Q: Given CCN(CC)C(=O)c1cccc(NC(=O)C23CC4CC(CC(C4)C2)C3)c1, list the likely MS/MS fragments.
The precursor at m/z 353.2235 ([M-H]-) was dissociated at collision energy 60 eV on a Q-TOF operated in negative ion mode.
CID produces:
90.0350; 4.8 | 118.0300; 11.4
178.1237; 31.6 | 189.0659; 4.3
192.1035; 6.9 | 253.1478; 50.5
254.1533; 26.5 | 309.1609; 8.7
325.1923; 30.0 | 337.1922; 32.3
351.2063; 5.3 | 353.2237; 100.0
Ion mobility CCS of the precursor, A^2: 197.8
